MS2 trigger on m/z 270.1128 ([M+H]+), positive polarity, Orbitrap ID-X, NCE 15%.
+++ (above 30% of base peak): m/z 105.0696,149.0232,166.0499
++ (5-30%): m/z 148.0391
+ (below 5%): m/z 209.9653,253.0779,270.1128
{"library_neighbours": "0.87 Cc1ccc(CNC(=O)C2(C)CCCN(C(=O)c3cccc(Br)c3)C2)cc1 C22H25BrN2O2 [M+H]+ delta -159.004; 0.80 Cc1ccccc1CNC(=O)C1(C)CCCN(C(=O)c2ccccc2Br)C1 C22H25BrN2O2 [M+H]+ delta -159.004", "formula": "C16H15NO3", "fragments": "166.0499 C8H8NO3+, 149.0232 C8H5O3+, 148.0391 C8H6NO2+, 105.0696 C8H9+", "smiles": "CC(NC(=O)c1ccccc1C(=O)O)c1ccccc1"}
